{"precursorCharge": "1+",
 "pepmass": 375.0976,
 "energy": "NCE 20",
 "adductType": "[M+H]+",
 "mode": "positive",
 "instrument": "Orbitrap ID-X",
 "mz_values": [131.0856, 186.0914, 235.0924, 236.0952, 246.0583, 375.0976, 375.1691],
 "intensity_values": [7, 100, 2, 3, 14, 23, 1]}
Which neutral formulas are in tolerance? C19H16F2N2O2S (+0.7 ppm), C16H15ClN6O3 (+2.4 ppm), C9H17F3N8OS2 (-4.2 ppm), C12H19ClF3N4O2P (+4.5 ppm); 79 CHNOPSFCl formulas within 5 ppm. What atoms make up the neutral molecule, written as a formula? C19H16F2N2O2S. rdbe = 12. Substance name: N-(2,5-difluorophenyl)-2-{[5-(3,4-dimethylphenyl)-1,3-oxazol-2-yl]sulfanyl}acetamide. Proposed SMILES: Cc1ccc(-c2cnc(SCC(=O)Nc3cc(F)ccc3F)o2)cc1C.
